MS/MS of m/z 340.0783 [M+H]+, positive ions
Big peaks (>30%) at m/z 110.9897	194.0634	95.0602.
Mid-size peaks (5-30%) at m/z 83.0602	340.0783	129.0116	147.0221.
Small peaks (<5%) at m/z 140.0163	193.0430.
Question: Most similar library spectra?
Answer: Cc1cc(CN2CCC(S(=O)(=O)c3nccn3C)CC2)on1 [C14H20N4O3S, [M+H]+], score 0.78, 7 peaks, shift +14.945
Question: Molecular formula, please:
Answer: C14H17N3O3S2
Question: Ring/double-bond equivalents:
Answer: 8
Question: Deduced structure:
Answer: Cn1ccnc1S(=O)(=O)C1CCN(C(=O)c2ccsc2)CC1
Question: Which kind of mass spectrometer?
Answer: Orbitrap ID-X
Question: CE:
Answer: 30% (normalized)
